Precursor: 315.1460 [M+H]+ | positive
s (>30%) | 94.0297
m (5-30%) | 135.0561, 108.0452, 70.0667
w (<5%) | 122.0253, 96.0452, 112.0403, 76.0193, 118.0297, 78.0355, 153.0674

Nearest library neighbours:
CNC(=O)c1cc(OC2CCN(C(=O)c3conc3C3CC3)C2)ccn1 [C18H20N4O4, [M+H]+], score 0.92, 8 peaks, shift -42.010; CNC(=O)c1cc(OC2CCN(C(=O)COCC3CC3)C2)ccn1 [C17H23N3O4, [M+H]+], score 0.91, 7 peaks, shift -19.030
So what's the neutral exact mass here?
314.1379
Formula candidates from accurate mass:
C11H21F3N4OS (-0.3 ppm), C16H18N4O3 (+2.7 ppm), C14H15FN8 (-5.2 ppm); 40 CHNOPSFCl formulas within 10 ppm
Assigned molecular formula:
C16H18N4O3
Which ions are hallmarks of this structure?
70.0667 = pyrrolinium (proline/pyrrolidine immonium)
Identity:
N-methyl-4-{[1-(1H-pyrrole-2-carbonyl)pyrrolidin-3-yl]oxy}pyridine-2-carboxamide
Assigned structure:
C1CN(C(=O)c2ccc[nH]2)CC1Oc1ccnc(C(=O)NC)c1
MS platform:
Bruker timsTOF Pro 2
Which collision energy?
60 eV
